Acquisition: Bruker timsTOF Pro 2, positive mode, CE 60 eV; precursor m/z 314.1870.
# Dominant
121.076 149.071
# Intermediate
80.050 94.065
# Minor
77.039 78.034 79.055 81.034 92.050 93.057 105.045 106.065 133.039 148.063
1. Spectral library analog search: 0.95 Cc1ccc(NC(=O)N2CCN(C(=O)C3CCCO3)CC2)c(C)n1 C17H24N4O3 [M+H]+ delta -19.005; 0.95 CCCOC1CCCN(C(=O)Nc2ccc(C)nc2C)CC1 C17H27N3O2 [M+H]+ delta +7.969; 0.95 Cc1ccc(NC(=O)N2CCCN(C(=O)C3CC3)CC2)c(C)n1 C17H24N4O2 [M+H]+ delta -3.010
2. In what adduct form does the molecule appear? [M+H]+
3. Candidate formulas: C9H25FN7O2P (+1.9 ppm), C18H23N3O2 (+2.2 ppm), C16H28NO3P (-3.1 ppm), C8H24FN9OS (-3.6 ppm), C11H28N3O5P (+9.8 ppm); 25 CHNOPSFCl formulas within 10 ppm
4. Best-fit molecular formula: C18H23N3O2
5. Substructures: urea, pyridine, furan
6. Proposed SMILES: Cc1ccc(NC(=O)N2CCCCCC2c2ccco2)c(C)n1
